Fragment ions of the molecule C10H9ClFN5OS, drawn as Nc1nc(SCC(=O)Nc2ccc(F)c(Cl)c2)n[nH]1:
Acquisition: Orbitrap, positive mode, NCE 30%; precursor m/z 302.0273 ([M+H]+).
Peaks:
284.0169 3 C10H8ClFN5S+
157.0175 71 C4H5N4OS+
147.0331 5
129.0225 100
117.0226 7 C2H5N4S+
98.0345 2
70.0396 4 C2H4N3+
62.0182 6
